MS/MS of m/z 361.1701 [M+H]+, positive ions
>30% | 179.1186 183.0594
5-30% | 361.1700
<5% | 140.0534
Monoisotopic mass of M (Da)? 360.1620
Formulas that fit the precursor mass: C18H24N4O2S (+2.3 ppm), C16H29N2O3PS (-2.3 ppm), C17H26ClFN2O3 (+3.4 ppm), C15H23ClF2N6 (-3.5 ppm); 73 CHNOPSFCl formulas within 10 ppm
What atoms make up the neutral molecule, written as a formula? C18H24N4O2S
Product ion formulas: 183.0594 C8H11N2OS+; 179.1186 C10H15N2O+
Give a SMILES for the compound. CCc1cnc(CCNC(=O)N2CCN(c3ccccc3O)CC2)s1
Any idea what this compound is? N-[2-(5-ethyl-1,3-thiazol-2-yl)ethyl]-4-(2-hydroxyphenyl)piperazine-1-carboxamide
Which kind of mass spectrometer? Bruker timsTOF Pro 2
Energy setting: 20 eV
CCS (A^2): 194.4
